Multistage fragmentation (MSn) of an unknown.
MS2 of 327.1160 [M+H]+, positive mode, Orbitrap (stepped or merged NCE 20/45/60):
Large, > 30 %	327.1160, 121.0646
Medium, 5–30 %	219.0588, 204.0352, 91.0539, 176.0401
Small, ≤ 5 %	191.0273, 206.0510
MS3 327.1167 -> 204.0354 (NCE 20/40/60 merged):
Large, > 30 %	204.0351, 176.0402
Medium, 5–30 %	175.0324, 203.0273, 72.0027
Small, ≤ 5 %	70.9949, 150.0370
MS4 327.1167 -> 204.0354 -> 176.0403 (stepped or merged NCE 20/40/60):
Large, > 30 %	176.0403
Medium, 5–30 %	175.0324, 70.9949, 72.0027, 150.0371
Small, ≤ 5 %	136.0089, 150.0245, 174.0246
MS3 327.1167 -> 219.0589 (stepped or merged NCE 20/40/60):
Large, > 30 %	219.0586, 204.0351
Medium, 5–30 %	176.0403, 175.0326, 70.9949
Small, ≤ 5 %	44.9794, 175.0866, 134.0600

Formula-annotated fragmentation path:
C18H19N2O2S+ -(C8H11O)-> C10H8N2OS+ -(CO)-> C9H8N2S+
C18H19N2O2S+ -(C7H8O)-> C11H11N2OS+
Give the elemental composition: C18H18N2O2S. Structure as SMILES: c1cc(OC)ccc1Nc1nc(Cc2cccc(OC)c2)cs1.
